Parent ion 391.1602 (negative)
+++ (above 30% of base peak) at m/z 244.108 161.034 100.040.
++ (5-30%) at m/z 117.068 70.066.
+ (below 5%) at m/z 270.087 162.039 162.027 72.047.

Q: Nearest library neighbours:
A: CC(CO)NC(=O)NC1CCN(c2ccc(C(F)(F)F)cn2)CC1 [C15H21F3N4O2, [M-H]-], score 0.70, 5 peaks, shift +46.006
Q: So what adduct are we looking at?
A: [M+HCOO]-
Q: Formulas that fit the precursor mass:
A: C16H25F2N2O2P (-0.5 ppm), C15H21F3N4O2 (+1.0 ppm), C13H18N10O2 (+1.7 ppm), C17H30O3S2 (-4.7 ppm), C21H19FN4 (+7.6 ppm); 58 CHNOPSFCl formulas within 10 ppm
Q: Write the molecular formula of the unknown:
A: C15H21F3N4O2
Q: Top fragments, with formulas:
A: 244.108 C11H13F3N3-, 161.034 C6H4F3N2-, 117.068 C4H9N2O2-, 100.040 C4H6NO2-, 70.066 C4H8N-
Q: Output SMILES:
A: CC(O)CNC(=O)NC1CCN(c2ccc(C(F)(F)F)cn2)CC1
Q: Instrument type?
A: Bruker timsTOF Pro 2
Q: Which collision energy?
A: 40 eV
Q: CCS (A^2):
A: 193.9
